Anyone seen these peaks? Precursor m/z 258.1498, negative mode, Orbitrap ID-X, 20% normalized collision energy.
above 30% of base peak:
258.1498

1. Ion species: [M-H]-
2. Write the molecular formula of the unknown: C16H21NO2
3. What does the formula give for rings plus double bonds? 7
